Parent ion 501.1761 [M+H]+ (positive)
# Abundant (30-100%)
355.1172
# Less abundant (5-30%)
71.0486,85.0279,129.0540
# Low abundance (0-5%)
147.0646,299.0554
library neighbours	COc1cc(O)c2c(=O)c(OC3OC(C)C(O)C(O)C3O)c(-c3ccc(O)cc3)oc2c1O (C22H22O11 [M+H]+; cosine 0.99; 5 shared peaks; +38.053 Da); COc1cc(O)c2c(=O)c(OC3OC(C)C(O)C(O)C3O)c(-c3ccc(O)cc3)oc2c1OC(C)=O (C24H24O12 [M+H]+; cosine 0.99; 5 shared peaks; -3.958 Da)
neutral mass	500.1682
formula	C26H28O10
fragments	355.1172 C20H19O6+, 85.0279 C4H5O2+, 71.0486 C4H7O+
class	Phenylpropanoids and polyketides > Flavonoids
np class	Shikimates and Phenylpropanoids / Flavonoids / Flavonols
smiles	CC(C)=CCc1c(O)cc(O)c2c(=O)c(OC3OC(C)C(O)C(O)C3O)c(-c3ccc(O)cc3)oc12
name	Baohuoside II
instrument	Orbitrap ID-X
collision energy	20% (normalized)
